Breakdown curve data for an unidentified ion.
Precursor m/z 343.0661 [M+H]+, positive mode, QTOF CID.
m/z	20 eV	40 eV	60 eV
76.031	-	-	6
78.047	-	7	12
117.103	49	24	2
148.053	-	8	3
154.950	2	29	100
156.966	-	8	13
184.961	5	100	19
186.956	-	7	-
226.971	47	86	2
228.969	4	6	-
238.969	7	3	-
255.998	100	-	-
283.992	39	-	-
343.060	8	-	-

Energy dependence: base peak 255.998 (C10H11BrNO2+) at low CE -> 154.950 (C6H4Br+) at high CE.
Main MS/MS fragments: 283.992 C11H11BrNO3+, 255.998 C10H11BrNO2+, 226.971 C9H8BrO2+, 184.961 C7H6BrO+, 156.966 C6H6Br+, 154.950 C6H4Br+, 117.103 C5H13N2O+, 78.047 C6H6+. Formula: C14H19BrN2O3. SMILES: CC(C)NC(=O)CNC(=O)CCOc1cccc(Br)c1.
